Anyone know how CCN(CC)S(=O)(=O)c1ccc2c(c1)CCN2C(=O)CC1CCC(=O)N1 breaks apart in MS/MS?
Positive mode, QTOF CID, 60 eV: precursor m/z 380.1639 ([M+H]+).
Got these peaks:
> 84.0445 / 0.45
> 91.0543 / 0.16
> 106.0653 / 0.06
> 117.0576 / 0.19
> 118.0653 / 1.00
> 134.0603 / 0.98
> 160.0764 / 0.19
> 201.1033 / 0.05
CCS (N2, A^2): 179.4
